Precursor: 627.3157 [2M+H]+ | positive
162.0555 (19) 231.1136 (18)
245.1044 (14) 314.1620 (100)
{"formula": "C16H19N5O2", "smiles": "c1cc(C(=O)NC)cc(C(=O)N2CCCC2c2nncn2C)c1", "instrument": "Bruker timsTOF Pro 2", "collision_energy": "40 eV", "ccs": "230.6"}
